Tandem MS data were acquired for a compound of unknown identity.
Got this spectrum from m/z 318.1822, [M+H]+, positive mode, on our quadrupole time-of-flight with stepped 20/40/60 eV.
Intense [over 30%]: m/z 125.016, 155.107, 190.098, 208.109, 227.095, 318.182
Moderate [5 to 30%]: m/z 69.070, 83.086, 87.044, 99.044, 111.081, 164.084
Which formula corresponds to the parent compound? C17H23N3O3
Anyone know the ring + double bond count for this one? 8
Propose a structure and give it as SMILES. C=C(C)CC(C)C(=O)Nc1cc(-c2ccoc2C)nn1CCO
